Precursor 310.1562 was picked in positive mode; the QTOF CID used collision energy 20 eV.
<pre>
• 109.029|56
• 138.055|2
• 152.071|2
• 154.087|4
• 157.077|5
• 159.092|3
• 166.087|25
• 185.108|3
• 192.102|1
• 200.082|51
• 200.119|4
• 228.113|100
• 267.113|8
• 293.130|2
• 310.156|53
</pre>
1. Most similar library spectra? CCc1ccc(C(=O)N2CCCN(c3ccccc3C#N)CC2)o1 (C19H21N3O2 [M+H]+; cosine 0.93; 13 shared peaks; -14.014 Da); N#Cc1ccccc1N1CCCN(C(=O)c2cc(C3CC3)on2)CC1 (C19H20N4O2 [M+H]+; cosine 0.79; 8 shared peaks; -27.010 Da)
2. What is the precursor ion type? [M+H]+
3. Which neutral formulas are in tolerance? C16H24NO3P (-1.5 ppm), C18H19N3O2 (+3.9 ppm), C10H24ClN7S (-4.3 ppm), C15H23N3O2S (-7.0 ppm), C23H19N (-9.1 ppm); 26 CHNOPSFCl formulas within 10 ppm
4. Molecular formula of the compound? C18H19N3O2
5. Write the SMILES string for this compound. Cc1ccoc1C(=O)N1CCCN(c2ccccc2C#N)CC1
